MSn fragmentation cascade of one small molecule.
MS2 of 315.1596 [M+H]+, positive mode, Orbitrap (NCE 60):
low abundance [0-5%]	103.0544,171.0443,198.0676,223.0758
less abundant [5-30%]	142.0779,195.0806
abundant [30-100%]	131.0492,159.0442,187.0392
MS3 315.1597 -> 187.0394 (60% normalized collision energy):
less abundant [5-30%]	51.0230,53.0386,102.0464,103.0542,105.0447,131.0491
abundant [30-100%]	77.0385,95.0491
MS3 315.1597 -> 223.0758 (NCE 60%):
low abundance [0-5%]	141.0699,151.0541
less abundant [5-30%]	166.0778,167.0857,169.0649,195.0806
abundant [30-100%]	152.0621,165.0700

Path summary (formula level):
C19H23O4+ -(C8H16O)-> C11H7O3+
C19H23O4+ -(C4H12O2)-> C15H11O2+
- From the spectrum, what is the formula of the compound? C19H22O4
- Is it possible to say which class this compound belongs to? Furanocoumarins
- 2D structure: CC(C)=CCc1c2c(cc3ccc(=O)oc13)CC(C(C)(C)O)O2
